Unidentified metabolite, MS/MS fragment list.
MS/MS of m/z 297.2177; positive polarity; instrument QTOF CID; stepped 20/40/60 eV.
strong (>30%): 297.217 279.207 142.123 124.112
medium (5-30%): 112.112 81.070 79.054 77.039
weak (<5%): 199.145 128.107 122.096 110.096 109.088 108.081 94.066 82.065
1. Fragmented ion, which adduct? [M+H]+
2. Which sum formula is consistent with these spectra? C16H28N2O3
3. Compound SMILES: CN(CC(=O)N1CCOCC1C1CC1)CC1(O)CCCC1
